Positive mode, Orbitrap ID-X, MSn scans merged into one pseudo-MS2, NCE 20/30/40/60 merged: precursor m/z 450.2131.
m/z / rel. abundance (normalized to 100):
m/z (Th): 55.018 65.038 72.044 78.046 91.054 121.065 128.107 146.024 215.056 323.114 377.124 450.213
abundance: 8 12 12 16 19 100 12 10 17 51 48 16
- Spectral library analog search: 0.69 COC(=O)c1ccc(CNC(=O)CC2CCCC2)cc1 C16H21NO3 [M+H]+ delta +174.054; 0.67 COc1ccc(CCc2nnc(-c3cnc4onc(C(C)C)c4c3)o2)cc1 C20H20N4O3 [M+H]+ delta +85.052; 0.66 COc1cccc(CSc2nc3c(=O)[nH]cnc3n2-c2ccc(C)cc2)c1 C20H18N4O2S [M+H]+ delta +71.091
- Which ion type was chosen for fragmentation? [M+H]+
- Monoisotopic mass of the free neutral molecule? 449.2063
- Candidate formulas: C24H27N5O4 (-1.1 ppm), C14H36N5O7PS (-3.3 ppm), C25H23N9 (-4.0 ppm); 71 CHNOPSFCl formulas within 5 ppm
- Chemical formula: C24H27N5O4
- Major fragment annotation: 377.124 C20H17N4O4+, 323.114 C17H15N4O3+, 121.065 C8H9O+
- The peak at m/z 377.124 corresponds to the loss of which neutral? C4H11N
- Substructure-indicative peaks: 91.054 = benzyl/tropylium
- DBE: 14
- Candidate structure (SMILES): CCC(C)NC(=O)CCn1c(=O)c2ccccc2n2c(=O)n(Cc3cccc(OC)c3)nc12
